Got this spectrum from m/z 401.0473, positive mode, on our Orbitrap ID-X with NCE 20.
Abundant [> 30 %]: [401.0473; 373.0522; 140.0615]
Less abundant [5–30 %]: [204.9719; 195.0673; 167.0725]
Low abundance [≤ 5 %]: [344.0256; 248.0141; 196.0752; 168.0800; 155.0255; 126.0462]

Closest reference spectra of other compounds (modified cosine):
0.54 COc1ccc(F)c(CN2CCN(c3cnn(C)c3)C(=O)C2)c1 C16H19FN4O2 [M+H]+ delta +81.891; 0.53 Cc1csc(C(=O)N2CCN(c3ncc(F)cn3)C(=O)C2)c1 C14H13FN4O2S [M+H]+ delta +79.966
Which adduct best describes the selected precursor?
[M+H]+
What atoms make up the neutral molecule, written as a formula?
C15H14ClFN4O4S
From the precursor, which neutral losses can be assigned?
CO (carbon monoxide) to 373.0522
Best-matching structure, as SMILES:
COc1ccc(S(=O)(=O)N2CCN(c3ncc(F)cn3)C(=O)C2)cc1Cl
